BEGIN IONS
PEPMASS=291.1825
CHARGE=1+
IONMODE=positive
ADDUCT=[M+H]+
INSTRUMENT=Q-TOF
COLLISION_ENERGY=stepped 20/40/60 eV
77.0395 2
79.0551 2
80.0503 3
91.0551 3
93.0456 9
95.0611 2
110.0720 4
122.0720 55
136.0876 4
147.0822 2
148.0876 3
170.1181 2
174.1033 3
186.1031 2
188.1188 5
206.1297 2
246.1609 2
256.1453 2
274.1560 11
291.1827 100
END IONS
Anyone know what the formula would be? C15H22N4O2
Please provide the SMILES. Cc1ccnc(N2CCC(C3OCCC3C(N)=O)CC2)n1
